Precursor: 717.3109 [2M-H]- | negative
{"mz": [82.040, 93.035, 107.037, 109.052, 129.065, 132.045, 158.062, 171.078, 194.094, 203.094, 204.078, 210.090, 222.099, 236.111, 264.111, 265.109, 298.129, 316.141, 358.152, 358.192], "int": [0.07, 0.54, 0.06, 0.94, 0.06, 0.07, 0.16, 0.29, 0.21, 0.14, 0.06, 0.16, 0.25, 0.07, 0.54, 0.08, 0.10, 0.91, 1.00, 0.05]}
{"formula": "C17H21N5O4", "rdbe": "10", "smiles": "CC(=O)N1CC(O)CC1C(=O)NCc1nc(COc2ccccc2)n[nH]1", "instrument": "Bruker timsTOF Pro 2", "collision_energy": "60 eV", "ccs": "258.9"}
